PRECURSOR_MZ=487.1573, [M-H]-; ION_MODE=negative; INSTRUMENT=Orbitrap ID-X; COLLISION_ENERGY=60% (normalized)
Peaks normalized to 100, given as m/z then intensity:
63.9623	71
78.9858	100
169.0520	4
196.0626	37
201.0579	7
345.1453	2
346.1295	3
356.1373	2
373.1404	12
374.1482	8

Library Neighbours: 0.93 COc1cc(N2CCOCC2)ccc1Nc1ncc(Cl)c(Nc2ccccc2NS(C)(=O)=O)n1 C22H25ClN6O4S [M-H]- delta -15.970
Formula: C22H25FN6O4S
Fragments: 201.0579 C10H6FN4-; 196.0626 C10H6N5-; 78.9858 CH3O2S-; 63.9623 O2S-
Groups: methoxy; aniline nitrogen; sulfonamide; benzene ring; morpholine; pyrimidine; aryl fluoride
Smiles: COc1cc(N2CCOCC2)ccc1Nc1ncc(F)c(Nc2ccccc2NS(C)(=O)=O)n1
